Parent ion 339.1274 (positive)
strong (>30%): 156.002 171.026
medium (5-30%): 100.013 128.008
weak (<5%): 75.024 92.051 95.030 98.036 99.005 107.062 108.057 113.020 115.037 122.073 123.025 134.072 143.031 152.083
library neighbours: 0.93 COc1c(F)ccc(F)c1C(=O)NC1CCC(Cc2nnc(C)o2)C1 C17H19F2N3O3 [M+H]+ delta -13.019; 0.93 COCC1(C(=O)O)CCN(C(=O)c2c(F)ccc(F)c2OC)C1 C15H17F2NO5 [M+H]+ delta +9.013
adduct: [M+H]+
candidate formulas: C15H16F2N4O3 (+3.2 ppm), C13H18F4N4S (+3.8 ppm), C15H24F2O2S2 (+4.6 ppm), C14H24ClFN2O2S (-8.8 ppm), C13H16ClFN8 (+9.1 ppm); 68 CHNOPSFCl formulas within 10 ppm
formula: C15H16F2N4O3
fragments: 171.026 C8H5F2O2+; 115.037 C6H5F2+; 113.020 C6H3F2+
name: 3,6-difluoro-2-methoxy-N-{[(2R,5S)-5-(1H-1,2,4-triazol-5-yl)oxolan-2-yl]methyl}benzamide
smiles: COc1c(F)ccc(F)c1C(=O)NCC1CCC(c2ncn[nH]2)O1
instrument: Bruker timsTOF Pro 2
collision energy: 60 eV
ccs: 173.4
